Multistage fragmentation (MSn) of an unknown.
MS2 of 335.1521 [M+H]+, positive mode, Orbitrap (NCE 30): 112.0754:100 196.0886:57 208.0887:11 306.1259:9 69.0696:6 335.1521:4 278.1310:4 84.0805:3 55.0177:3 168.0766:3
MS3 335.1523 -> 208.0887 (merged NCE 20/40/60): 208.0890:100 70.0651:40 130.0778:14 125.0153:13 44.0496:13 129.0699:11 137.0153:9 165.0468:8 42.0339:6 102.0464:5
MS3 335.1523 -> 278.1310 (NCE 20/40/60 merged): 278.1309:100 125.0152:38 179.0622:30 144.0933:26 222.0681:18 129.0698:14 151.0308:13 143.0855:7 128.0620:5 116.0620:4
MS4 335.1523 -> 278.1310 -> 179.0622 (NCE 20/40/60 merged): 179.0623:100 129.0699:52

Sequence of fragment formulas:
C18H24ClN2O2+ -(C6H9NO2)-> C12H15ClN+
C18H24ClN2O2+ -(C2H3NO)-> C16H21ClNO+ -(C5H9NO)-> C11H12Cl+
1. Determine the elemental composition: C18H23ClN2O2
2. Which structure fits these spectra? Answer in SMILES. CC1(C(=O)N2CCC(c3cccc(Cl)c3)CC2)CCC(=O)NC1
